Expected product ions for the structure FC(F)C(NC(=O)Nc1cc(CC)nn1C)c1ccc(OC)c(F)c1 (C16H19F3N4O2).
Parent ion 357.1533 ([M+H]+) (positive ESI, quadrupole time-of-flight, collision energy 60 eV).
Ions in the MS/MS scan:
Ion m/z	INTENSITY
81.045	14.4
96.057	39.5
98.072	41.8
111.080	36.6
122.036	7.1
124.051	100.0
126.103	65.7
137.059	12.7
139.056	16.6
152.083	87.6
CCS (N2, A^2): 185.8
